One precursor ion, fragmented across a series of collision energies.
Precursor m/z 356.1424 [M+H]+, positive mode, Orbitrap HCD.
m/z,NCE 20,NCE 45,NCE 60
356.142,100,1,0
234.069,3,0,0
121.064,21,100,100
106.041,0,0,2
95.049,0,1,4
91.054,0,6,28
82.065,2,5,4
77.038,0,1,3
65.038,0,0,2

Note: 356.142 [C19H22N3O2S+] is the top peak at low CE, replaced by 121.064 [C8H9O+] once the energy is high.
Question: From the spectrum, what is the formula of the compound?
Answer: C19H21N3O2S
Question: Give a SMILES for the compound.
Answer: COc1cccc(CN2CCC(c3nnc(-c4ccsc4)o3)CC2)c1
